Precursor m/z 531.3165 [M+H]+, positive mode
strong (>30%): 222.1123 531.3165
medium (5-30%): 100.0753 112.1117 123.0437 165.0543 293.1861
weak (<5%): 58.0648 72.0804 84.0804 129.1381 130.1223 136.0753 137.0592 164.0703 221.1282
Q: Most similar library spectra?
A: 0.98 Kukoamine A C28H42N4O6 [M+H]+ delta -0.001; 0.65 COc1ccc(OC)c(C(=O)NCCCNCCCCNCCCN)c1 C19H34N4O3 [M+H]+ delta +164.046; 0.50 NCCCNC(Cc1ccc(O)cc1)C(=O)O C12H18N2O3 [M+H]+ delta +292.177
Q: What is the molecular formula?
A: C28H42N4O6
Q: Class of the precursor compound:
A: Benzenoids > Phenols
Q: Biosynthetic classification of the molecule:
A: Alkaloids / Ornithine alkaloids
Q: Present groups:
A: amide; phenol; primary amine; secondary amine; benzene ring
Q: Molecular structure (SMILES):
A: NCCCN(CCCCNCCCNC(=O)CCc1ccc(O)c(O)c1)C(=O)CCc1ccc(O)c(O)c1
Q: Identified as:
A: Kukoamine B
Q: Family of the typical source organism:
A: Solanaceae
Q: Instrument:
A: Orbitrap ID-X
Q: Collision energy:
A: merged NCE 20/45/60
